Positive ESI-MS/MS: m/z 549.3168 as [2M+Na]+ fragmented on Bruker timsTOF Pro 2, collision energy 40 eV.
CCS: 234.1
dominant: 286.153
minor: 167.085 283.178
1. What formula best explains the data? C14H21N3O2
2. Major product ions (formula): 286.153 C14H21N3NaO2+
3. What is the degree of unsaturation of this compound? 6
4. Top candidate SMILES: Cc1nc(C2(NC(=O)C3CCCC3)CCCC2)no1
5. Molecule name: N-[1-(5-methyl-1,2,4-oxadiazol-3-yl)cyclopentyl]cyclopentanecarboxamide
